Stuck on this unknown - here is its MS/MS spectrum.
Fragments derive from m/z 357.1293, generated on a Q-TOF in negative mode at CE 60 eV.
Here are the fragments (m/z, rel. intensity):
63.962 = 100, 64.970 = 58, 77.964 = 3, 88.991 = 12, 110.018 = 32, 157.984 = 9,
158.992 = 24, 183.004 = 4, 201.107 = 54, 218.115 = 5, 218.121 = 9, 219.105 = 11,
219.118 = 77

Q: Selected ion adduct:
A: [M-H]-
Q: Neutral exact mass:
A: 358.1363
Q: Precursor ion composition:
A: C16H22FN2O4S-
Q: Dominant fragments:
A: 201.107 C9H17N2OS-; 158.992 C6H4FO2S-; 110.018 C6H3FO-; 64.970 HO2S-; 63.962 O2S-
Q: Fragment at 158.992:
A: C6H4FO2S-
Q: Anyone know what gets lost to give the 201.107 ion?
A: C7H5FO3
Q: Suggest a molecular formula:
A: C16H23FN2O4S
Q: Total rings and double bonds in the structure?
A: 6
Q: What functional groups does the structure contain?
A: carboxylic acid, tertiary amine, sulfonamide, benzene ring, piperidine, aryl fluoride
Q: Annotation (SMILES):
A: CC1(C)CCCN(CCNS(=O)(=O)c2cc(F)cc(C(=O)O)c2)C1
